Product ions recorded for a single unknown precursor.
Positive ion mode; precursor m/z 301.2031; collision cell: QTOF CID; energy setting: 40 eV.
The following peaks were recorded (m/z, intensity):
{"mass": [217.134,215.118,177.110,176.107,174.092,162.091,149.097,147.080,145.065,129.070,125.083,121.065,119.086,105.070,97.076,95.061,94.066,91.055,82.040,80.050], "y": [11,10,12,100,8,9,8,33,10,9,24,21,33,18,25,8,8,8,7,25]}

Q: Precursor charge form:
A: [M+H]+
Q: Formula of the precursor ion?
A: C17H25N4O+
Q: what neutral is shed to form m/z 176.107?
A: C6H11N3
Q: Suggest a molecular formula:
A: C17H24N4O
Q: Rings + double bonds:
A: 8
Q: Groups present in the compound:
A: tertiary amine; benzene ring
Q: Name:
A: 4-[(1-tert-butyl-1H-1,2,3-triazol-4-yl)methyl]-7-methyl-2,3,4,5-tetrahydro-1,4-benzoxazepine
Q: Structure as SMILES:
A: Cc1ccc2c(c1)CN(Cc1cn(C(C)(C)C)nn1)CCO2
